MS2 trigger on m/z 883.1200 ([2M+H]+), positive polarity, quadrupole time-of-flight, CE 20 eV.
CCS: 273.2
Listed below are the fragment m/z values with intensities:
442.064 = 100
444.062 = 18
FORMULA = C19H15N5O4S2
PRECURSOR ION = C38H31N10O8S4+
